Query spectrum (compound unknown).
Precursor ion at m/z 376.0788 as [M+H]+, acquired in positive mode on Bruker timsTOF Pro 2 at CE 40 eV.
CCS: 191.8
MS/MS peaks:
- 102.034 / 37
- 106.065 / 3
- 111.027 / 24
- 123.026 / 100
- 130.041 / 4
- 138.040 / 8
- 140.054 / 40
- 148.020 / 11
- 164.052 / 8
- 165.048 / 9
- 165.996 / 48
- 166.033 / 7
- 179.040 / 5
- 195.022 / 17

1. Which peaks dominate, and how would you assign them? 165.996 C7H4NO2S+; 140.054 C7H10NS+; 123.026 C7H7S+
2. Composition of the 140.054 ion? C7H10NS+
3. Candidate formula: C17H17N3O3S2
4. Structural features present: amide, nitrile, sulfonamide, benzene ring, thiophene
5. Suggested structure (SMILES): N#Cc1ccc(S(=O)(=O)NCCC(=O)N2CCc3sccc3C2)cc1
6. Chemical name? 4-cyano-N-(3-oxo-3-{4H,5H,6H,7H-thieno[3,2-c]pyridin-5-yl}propyl)benzene-1-sulfonamide
